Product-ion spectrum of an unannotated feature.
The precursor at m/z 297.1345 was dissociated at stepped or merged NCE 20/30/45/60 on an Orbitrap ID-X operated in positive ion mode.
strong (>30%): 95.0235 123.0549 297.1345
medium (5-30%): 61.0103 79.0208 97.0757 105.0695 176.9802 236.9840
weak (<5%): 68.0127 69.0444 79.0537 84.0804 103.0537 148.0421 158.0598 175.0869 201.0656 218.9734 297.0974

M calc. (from [M+H]+): 297.1345 - 1.0073 = 296.1272 Da
Mass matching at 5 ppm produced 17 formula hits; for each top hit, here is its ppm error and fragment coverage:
C16H16N4O2 -0.3 ppm, 83%
C9H16N10S -2.7 ppm, 19%
C11H16F4N4O +4.1 ppm, 79%
C13H17FN4O3 -4.2 ppm, 81%
C9H13FN10O +4.9 ppm, 81%
Fragment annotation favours C16H16N4O2, with a -0.3 ppm error and RDBE of 11.
Fragment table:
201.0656 C11H9N2O2+, loss of C5H8N2
123.0549 C6H7N2O+, loss of C10H10N2O
97.0757 C5H9N2+, loss of C11H8N2O2
95.0235 C4H3N2O+, loss of C12H14N2O
Parts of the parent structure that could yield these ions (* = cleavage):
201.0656 *C(=O)Nc1cc(-c2ncco2)ccc1C
123.0549 *C(=O)c1cnn(CC)c1
97.0757 *c1cnn(CC)c1
95.0235 *C(=O)c1cnn(*)c1
Everything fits CCn1cc(C(=O)Nc2cc(-c3ncco3)ccc2C)cn1, a C16H16N4O2 molecule.
